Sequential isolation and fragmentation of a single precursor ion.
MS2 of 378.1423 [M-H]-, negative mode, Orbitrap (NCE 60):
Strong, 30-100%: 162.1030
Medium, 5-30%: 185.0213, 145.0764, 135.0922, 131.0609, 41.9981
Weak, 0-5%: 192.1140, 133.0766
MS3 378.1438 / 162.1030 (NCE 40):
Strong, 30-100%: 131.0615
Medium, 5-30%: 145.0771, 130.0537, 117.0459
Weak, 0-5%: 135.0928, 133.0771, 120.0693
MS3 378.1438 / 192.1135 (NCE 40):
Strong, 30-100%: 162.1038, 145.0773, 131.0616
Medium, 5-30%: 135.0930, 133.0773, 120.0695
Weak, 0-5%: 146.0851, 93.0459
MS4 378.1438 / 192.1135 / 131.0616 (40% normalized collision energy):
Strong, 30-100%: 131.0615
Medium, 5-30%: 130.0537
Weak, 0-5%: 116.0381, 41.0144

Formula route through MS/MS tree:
C19H19F3N3O2-, minus C10H7F3O2 gives C9H12N3-
C19H19F3N3O2-, minus C9H5F3O gives C10H14N3O-, minus C2H7NO gives C8H7N2-
1. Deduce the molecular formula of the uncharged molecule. C19H20F3N3O2
2. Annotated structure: c1nc2c([nH]1)CCN(C(=O)Cc1ccc(C(F)(F)F)cc1)C21CCOCC1
